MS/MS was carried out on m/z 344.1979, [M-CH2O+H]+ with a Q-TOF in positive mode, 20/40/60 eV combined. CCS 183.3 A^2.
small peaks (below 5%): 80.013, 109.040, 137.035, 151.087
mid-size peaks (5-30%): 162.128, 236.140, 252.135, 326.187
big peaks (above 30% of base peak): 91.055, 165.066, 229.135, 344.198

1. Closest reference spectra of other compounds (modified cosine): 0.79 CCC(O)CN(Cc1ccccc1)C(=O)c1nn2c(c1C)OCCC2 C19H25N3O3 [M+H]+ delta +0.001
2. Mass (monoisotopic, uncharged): 373.2002
3. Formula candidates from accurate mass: C15H30F3N3O2S (+0.3 ppm), C18H32FN3S2 (-2.6 ppm), C20H27N3O4 (+2.8 ppm); 54 CHNOPSFCl formulas within 10 ppm
4. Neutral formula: C20H27N3O4
5. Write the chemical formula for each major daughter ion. 326.187 C19H24N3O2+; 252.135 C12H18N3O3+; 236.140 C12H18N3O2+; 229.135 C14H17N2O+; 165.066 C8H9N2O2+
6. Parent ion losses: H2O (water) to 326.187
7. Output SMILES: CN(C)C(=O)C1CCC(CNC(=O)C2CCCN2C(=O)c2ccccc2)O1
